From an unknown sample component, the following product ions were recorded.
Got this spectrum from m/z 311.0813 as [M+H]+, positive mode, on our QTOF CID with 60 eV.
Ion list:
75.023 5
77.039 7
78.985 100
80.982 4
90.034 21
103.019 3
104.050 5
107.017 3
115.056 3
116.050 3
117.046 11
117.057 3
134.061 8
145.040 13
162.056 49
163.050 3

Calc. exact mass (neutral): 310.0736. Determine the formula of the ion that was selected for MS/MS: C12H15N4O4S+. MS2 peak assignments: 107.017 C3H7O2S+, 103.019 C7H3O+, 78.985 CH3O2S+, 77.039 C6H5+, 75.023 C6H3+. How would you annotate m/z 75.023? C6H3+. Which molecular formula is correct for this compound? C12H14N4O4S. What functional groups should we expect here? ester; methoxy; benzene ring. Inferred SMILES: COC(=O)c1ccc(-c2nnn(CCS(C)(=O)=O)n2)cc1. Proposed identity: methyl 4-[2-(2-methanesulfonylethyl)-2H-1,2,3,4-tetrazol-5-yl]benzoate.
